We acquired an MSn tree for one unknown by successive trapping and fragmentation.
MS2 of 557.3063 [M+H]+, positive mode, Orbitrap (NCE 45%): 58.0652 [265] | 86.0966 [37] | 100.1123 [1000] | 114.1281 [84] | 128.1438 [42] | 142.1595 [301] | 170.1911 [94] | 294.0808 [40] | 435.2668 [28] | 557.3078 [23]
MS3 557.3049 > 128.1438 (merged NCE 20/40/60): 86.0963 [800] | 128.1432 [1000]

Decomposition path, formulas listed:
C31H45N2O5S+ -(C23H27NO5S)-> C8H18N+
- Which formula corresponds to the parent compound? C31H44N2O5S
- Compound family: Organic oxygen compounds > Organooxygen compounds > Carbonyl compounds
- Canonical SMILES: CCCCc1oc2ccc(NS(C)(=O)=O)cc2c1C(=O)c1ccc(OCCCN(CCCC)CCCC)cc1
- Structure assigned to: Dronedarone
